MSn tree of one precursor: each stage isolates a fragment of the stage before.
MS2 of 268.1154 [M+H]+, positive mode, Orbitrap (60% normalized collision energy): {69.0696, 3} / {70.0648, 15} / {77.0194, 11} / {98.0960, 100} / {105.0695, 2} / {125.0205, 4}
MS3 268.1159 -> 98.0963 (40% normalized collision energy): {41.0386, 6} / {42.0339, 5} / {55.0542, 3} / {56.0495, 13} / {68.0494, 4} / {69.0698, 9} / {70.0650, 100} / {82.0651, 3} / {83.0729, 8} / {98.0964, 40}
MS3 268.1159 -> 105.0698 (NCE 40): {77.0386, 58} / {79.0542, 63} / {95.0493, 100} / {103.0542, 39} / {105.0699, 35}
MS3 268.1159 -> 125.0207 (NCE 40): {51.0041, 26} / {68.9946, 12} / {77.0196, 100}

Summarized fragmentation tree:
C11H17F3NO3+ -(C5H5F3O3)-> C6H12N+
C11H17F3NO3+ -(C7H13NO2)-> C4H4F3O+
1. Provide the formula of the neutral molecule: C11H16F3NO3
2. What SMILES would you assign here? CC1(C(=O)O)CCCN(C(=O)CCC(F)(F)F)C1
